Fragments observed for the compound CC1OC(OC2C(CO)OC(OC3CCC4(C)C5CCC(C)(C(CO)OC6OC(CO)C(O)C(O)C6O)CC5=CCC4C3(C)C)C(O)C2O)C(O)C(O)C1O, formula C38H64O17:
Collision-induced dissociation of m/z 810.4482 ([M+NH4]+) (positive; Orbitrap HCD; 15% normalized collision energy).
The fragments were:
129.0545 21 [C6H9O3+],
147.0653 15 [C6H11O4+],
273.0972 14 [C12H17O7+],
287.2374 28 [C20H31O+],
305.2479 100 [C20H33O2+],
309.1184 51 [C12H21O9+],
323.2584 93 [C20H35O3+],
469.3156 13 [C26H45O7+]
